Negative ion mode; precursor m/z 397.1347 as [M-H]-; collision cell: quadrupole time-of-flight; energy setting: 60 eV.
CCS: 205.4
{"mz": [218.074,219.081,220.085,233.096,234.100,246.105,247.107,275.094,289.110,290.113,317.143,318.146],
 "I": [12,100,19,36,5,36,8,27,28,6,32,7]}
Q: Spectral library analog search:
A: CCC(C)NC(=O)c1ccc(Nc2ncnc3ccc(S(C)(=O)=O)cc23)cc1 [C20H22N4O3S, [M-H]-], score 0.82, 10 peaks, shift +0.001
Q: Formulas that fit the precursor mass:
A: C21H28Cl2O3 (+1.1 ppm), C20H22N4O3S (+1.8 ppm), C16H30O7S2 (-3.3 ppm), C16H22N4O8 (-4.5 ppm), C14H22ClF3N6O2 (-6.3 ppm); 144 CHNOPSFCl formulas within 10 ppm
Q: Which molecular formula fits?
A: C20H22N4O3S
Q: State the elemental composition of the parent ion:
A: C20H21N4O3S-
Q: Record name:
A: N,N-diethyl-4-[(6-methanesulfonylquinazolin-4-yl)amino]benzamide
Q: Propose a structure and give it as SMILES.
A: c1(S(C)(=O)=O)ccc2ncnc(Nc3ccc(C(=O)N(CC)CC)cc3)c2c1
